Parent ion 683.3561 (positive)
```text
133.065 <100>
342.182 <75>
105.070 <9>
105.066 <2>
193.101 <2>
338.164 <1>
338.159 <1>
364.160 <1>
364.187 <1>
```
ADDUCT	[2M+H]+
FORMULA	C19H23N3O3
PRECURSOR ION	C38H47N6O6+
FRAGMENTS	342.182 C19H24N3O3+, 133.065 C9H9O+, 105.070 C8H9+
SMILES	Cc1cc(C(=O)N2CCCC(NC(=O)c3c(C)cccc3C)C2)on1
NAME	2,6-dimethyl-N-[(3R)-1-(3-methyl-1,2-oxazole-5-carbonyl)piperidin-3-yl]benzamide
INSTRUMENT	Bruker timsTOF Pro 2
COLLISION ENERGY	20/40/60 eV combined
CCS	254.6
